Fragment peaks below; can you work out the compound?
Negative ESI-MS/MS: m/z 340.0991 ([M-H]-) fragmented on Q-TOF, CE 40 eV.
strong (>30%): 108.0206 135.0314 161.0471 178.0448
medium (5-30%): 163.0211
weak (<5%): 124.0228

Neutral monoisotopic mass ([M-H]-): 340.0991 + 1.0073 = 341.1064 Da
Filtering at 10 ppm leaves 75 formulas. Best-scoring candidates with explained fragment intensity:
C15H15N7OS +1.5 ppm, 100%
C16H17F2NO5 -3.2 ppm, 100%
C14H16F5NO3 +3.9 ppm, 100%
C12H13F2N7O3 +4.6 ppm, 100%
Fragment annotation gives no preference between C15H15N7OS and C16H17F2NO5; C15H15N7OS is the formula (+1.5 ppm, RDBE 12).
Which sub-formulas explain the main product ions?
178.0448 C8H8N3S-, loss of C7H6N4O
161.0471 C7H5N4O-, loss of C8H9N3S
135.0314 C5H3N4O-, loss of C10H11N3S
Annotated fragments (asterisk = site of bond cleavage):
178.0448 *Nc1ncnc2sc(C)c(C)c12
161.0471 *C(C)c1nnc2c(=O)[nH]ccn12
135.0314 *c1nnc2c(=O)[nH]ccn12
Compound: Cc1sc2ncnc(NC(C)c3nnc4c(=O)[nH]ccn34)c2c1C; Formula: C15H15N7OS
